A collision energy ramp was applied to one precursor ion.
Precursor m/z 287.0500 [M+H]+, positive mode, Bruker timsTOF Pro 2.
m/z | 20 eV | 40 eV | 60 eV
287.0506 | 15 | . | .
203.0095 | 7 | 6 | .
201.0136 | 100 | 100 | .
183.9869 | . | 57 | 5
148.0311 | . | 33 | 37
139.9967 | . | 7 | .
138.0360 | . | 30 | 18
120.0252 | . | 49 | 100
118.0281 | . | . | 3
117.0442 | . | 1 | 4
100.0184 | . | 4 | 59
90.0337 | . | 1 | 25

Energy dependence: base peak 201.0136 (C7H6FN2O2S+) at low CE -> 120.0252 (C7H3FN+) at high CE.
Fragments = 201.0136 C7H6FN2O2S+; 183.9869 C7H3FNO2S+; 120.0252 C7H3FN+; 100.0184 C7H2N+
Formula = C11H11FN2O4S
Smiles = CC(CC(=O)O)NS(=O)(=O)c1cccc(F)c1C#N
Name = (3R)-3-(2-cyano-3-fluorobenzenesulfonamido)butanoic acid
